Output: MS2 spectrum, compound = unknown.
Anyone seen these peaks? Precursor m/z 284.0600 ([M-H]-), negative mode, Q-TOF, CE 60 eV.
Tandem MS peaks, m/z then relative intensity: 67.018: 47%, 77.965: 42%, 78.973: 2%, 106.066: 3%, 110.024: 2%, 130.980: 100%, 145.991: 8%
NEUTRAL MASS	285.0671
PRECURSOR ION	C12H14NO5S-
FORMULA	C12H15NO5S
RDBE	6
SMILES	C1C2CCCC2(C(=O)O)CN1S(=O)(=O)c1ccoc1
